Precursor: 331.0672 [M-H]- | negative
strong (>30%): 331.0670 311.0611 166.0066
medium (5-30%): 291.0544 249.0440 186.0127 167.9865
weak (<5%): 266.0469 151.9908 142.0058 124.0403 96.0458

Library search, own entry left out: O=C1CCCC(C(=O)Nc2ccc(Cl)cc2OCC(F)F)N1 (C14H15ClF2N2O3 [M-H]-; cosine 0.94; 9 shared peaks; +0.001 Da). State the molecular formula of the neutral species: C14H15ClF2N2O3. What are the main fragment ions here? 311.0611 C14H13ClFN2O3-, 291.0544 C14H12ClN2O3-, 249.0440 C12H10ClN2O2-, 186.0127 C8H6ClFNO-, 166.0066 C8H5ClNO-. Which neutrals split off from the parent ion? FH (hydrogen fluoride) to 311.0611. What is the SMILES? N1C(=O)CCCC1C(=O)Nc1cccc(Cl)c1OCC(F)F. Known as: (2R)-N-[3-chloro-2-(2,2-difluoroethoxy)phenyl]-6-oxopiperidine-2-carboxamide. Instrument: Bruker timsTOF Pro 2. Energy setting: 20 eV. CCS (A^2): 170.0.
